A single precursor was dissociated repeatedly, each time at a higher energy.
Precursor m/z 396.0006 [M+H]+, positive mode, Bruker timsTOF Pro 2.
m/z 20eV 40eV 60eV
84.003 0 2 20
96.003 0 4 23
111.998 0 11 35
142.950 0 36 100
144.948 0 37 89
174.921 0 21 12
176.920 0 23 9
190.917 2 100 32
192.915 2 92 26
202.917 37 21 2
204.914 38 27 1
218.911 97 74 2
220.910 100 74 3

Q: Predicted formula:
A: C15H14BrN3O3S
Q: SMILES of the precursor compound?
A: O=S(=O)(c1cc(Br)ccc1OCC)n1nnc2cc(C)ccc21
Q: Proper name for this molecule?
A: 1-(5-bromo-2-ethoxybenzenesulfonyl)-5-methyl-1H-1,2,3-benzotriazole
